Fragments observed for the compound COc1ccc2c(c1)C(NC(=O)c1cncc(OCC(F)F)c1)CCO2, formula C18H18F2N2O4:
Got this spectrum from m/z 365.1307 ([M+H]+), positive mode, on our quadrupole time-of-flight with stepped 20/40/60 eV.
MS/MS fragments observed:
strong (>30%): 203.0642 [C8H9F2N2O2+] 365.1328 [C18H19F2N2O4+]
medium (5-30%): 94.0300 138.0436 139.0511 160.0578 [C7H8F2NO+]
weak (<5%): 96.0456 110.0483 135.0814 158.0425 [C7H6F2NO+] 163.0765
CCS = 191.8
